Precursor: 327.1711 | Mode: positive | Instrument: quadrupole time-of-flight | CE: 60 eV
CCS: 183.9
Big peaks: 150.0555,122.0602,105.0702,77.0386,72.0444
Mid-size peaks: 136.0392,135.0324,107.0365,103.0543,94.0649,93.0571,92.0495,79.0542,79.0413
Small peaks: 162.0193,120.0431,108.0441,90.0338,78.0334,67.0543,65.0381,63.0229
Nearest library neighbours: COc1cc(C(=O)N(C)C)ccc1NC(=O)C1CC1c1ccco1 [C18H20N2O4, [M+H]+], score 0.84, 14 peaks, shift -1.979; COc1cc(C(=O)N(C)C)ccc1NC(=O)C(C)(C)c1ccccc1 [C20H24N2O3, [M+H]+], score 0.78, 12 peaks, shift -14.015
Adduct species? [M+H]+
Mass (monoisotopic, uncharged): 326.1630
Formula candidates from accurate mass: C19H22N2O3 (+2.4 ppm), C16H29ClF2S (-2.6 ppm), C24H22O (-9.9 ppm); 40 CHNOPSFCl formulas within 10 ppm
Write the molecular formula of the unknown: C19H22N2O3
Annotated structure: N(C(=O)Cc1ccccc1C)c1ccc(C(=O)N(C)C)cc1OC
Compound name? 3-methoxy-N,N-dimethyl-4-[2-(2-methylphenyl)acetamido]benzamide
